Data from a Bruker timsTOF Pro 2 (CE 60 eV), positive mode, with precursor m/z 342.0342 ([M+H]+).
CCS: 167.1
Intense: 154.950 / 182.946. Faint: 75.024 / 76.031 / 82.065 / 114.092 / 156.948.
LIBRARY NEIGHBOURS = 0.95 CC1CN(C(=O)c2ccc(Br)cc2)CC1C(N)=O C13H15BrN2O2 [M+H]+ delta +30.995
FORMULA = C14H16BrNO4
FRAGMENTS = 182.946 C7H4BrO+, 154.950 C6H4Br+, 114.092 C6H12NO+, 82.065 C5H8N+, 76.031 C6H4+
GROUPS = carboxylic acid; amide; methoxy; benzene ring; pyrrolidine; aryl bromide
SMILES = C1CN(C(=O)c2cccc(Br)c2)C(COC)(C(=O)O)C1
NAME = 1-(3-bromobenzoyl)-2-(methoxymethyl)pyrrolidine-2-carboxylic acid
